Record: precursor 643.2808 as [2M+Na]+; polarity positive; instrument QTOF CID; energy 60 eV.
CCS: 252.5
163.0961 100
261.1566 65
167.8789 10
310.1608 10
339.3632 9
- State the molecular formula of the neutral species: C16H23ClN2O2
- Predicted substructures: amide; secondary amine; benzene ring; pyrrolidine; aryl chloride
- What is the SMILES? CNCC1CCN(C(=O)C(C)Oc2ccc(Cl)cc2C)C1
